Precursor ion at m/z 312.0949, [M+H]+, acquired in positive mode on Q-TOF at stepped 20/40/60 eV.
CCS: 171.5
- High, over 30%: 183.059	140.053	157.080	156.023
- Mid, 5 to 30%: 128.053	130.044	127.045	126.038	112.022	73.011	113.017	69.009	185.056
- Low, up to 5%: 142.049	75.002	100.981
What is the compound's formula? C12H17N5OS2. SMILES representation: CCc1nnc(NC(=O)NCC(C)c2ncc(C)s2)s1. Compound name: 3-(5-ethyl-1,3,4-thiadiazol-2-yl)-1-[2-(5-methyl-1,3-thiazol-2-yl)propyl]urea.
